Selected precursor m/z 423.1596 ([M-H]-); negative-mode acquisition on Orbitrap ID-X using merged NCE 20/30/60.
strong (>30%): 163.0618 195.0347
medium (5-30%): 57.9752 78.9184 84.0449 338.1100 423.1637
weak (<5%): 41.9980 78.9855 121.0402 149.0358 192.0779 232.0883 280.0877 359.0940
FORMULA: C21H24N6O2S
FRAGMENTS: 84.0449 C4H6NO-
GROUPS: amide; lactam; benzene ring; indole; pyrrolidine
SMILES: O=C(NCCc1c[nH]c2ccccc12)C1CCCN1c1nnc(N2CCCC2=O)s1
